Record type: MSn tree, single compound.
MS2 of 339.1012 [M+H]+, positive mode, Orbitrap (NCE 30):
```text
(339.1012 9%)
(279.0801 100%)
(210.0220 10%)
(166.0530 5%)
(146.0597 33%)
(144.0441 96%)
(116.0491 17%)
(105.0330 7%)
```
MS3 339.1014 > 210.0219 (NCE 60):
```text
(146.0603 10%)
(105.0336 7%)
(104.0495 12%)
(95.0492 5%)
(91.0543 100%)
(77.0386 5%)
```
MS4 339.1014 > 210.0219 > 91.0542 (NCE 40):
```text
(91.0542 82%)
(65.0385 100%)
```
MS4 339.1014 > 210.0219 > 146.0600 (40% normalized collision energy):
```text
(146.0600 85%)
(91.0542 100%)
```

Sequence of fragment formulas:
C15H19N2O5S+ -(C6H11NO2)-> C9H8NO3S+ -(O2S)-> C9H8NO+
Question: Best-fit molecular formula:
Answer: C15H18N2O5S
Question: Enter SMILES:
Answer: COC(=O)C(NS(=O)(=O)c1cnc(-c2ccccc2)o1)C(C)C
